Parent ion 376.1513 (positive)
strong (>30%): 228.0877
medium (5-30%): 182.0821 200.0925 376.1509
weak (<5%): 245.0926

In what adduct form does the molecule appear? [M+H]+. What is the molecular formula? C18H21N3O6. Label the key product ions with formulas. 245.0926 C13H13N2O3+; 200.0925 C9H14NO4+; 182.0821 C9H12NO3+. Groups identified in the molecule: carboxylic acid; amide; methoxy; benzene ring; morpholine. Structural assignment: C1CN(C(=O)CCCc2nc(-c3ccc(OC)cc3)no2)CC(C(=O)O)O1. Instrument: Bruker timsTOF Pro 2. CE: 20 eV. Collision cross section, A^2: 186.9.
